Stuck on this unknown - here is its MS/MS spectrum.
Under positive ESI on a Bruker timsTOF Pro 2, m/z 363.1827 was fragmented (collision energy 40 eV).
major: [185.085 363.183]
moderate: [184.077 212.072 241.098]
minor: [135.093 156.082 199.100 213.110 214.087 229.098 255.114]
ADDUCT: [M+H]+
FORMULA: C21H22N4O2
SMILES: Cc1ccc(C(=O)N2CCCC2c2cnn(C)c2)cc1Oc1ccncc1
NAME: 4-{2-methyl-5-[2-(1-methyl-1H-pyrazol-4-yl)pyrrolidine-1-carbonyl]phenoxy}pyridine
